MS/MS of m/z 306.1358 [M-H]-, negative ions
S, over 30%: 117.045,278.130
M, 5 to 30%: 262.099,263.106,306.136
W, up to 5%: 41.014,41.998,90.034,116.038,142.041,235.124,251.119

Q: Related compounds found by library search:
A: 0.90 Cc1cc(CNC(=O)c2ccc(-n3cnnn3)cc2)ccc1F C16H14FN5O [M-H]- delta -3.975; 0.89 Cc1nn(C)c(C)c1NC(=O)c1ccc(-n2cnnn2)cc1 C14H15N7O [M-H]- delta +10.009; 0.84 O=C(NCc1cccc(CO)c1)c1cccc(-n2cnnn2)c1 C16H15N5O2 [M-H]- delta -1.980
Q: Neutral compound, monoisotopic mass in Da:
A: 307.1433
Q: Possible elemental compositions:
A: C17H17N5O (-0.8 ppm), C9H21N7O3S (+1.4 ppm), C9H19ClFN9 (-1.7 ppm), C11H22ClF4N3 (-2.5 ppm); 12 CHNOPSFCl formulas within 5 ppm
Q: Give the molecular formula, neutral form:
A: C17H17N5O
Q: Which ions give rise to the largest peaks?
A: 41.998 CNO-
Q: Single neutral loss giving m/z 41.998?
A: C16H16N4
Q: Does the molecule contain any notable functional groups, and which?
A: amide; benzene ring
Q: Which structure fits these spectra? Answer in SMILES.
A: CC(C)c1ccc(NC(=O)c2cccc(-n3cnnn3)c2)cc1
Q: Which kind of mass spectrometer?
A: Orbitrap ID-X
Q: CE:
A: NCE 30
